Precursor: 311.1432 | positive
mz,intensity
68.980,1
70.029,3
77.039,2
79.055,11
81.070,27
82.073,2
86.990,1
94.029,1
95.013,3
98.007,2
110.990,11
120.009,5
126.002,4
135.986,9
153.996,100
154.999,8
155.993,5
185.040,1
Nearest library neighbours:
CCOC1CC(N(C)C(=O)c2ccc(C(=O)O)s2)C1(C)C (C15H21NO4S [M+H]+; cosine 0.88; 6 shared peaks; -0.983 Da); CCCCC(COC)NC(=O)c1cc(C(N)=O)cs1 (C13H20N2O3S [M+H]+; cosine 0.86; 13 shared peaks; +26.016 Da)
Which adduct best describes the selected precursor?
[M+H]+
Neutral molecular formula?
C15H22N2O3S
Going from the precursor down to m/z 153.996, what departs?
C9H19NO
Degrees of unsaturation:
6
Notes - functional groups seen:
amide; thiophene
Suggested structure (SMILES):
CCOC1CC(N(C)C(=O)c2cc(C(N)=O)cs2)C1(C)C
Instrument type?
Bruker timsTOF Pro 2
CE:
40 eV
CCS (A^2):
174.6
